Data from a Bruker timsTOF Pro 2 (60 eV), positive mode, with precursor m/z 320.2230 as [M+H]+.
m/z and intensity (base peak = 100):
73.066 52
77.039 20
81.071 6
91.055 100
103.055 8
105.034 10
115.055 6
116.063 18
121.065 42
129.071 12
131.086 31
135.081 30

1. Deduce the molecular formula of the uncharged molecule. C19H29NO3
2. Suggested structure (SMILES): COC(=O)C(C)(C)C(NC1CCC(OC)CC1)c1ccccc1
